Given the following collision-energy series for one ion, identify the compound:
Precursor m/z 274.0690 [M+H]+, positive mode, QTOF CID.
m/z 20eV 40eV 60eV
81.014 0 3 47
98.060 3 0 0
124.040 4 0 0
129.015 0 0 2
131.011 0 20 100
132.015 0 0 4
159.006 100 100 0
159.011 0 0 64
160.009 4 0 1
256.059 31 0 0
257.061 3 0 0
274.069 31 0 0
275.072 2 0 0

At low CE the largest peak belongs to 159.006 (C7H2F3O+); by high CE, 131.011 (C6H2F3+) is largest.
Assigned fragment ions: 256.059 C12H9F3NO2+, 159.011 C9H2FNO+, 159.006 C7H2F3O+, 131.011 C6H2F3+. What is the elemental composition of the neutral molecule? C12H10F3NO3. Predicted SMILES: O=C(O)C1CCN(C(=O)c2ccc(F)c(F)c2F)C1.
